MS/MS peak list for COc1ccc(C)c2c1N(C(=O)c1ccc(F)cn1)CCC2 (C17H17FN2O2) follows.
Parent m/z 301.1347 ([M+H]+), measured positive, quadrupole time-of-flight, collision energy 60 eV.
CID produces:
strong (>30%): 96.0248 [C5H3FN+] 117.0702 [C9H9+] 162.0917 [C10H12NO+]
medium (5-30%): 76.0187 [C5H2N+] 91.0547 [C7H7+] 115.0548 [C9H7+] 121.0651 [C8H9O+] 134.0604 [C8H8NO+] 134.0967 [C9H12N+] 144.0810 [C10H10N+] 145.0650 [C10H9O+] 146.0608 147.0680 [C9H9NO+] 160.0760 [C10H10NO+]
weak (<5%): 75.0110 132.0815 135.0808 [C9H11O+] 161.0834 [C10H11NO+] 176.1070 [C11H14NO+]
